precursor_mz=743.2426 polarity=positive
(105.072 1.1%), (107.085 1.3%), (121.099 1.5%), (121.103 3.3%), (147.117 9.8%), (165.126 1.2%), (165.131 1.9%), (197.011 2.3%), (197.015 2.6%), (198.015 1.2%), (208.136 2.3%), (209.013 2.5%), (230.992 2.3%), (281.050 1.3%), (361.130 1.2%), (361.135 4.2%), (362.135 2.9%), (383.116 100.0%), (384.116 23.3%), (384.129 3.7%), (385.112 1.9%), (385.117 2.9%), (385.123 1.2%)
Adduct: [2M+Na]+
Formula: C17H20N4O3S
Rdbe: 10
Smiles: N1(C(=O)c2nnc(-c3cscn3)o2)CC2(CCC2)C1C1CCOCC1
Instrument: Bruker timsTOF Pro 2
Collision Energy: 40 eV
Ccs: 275.2
